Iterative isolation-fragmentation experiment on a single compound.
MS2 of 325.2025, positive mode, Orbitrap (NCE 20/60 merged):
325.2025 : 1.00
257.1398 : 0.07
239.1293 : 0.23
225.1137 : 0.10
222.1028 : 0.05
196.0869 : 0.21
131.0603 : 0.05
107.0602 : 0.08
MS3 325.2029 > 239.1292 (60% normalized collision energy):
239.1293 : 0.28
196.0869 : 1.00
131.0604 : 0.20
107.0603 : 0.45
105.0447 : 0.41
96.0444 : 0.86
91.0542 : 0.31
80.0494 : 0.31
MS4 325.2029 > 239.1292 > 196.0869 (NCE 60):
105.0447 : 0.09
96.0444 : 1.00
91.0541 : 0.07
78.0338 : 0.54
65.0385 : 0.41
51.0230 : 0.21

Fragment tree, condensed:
C19H25N4O+ -(C5H10O)-> C14H15N4+ -(C2H5N)-> C12H10N3+
What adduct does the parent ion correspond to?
[M+H]+
Chemical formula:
C19H24N4O
What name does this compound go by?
2-(propan-2-yl)-4-[2-(pyridin-2-yl)-5H,6H,7H-cyclopenta[d]pyrimidin-4-yl]morpholine
Structure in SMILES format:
n1ccccc1-c1nc2c(c(N3CCOC(C(C)C)C3)n1)CCC2
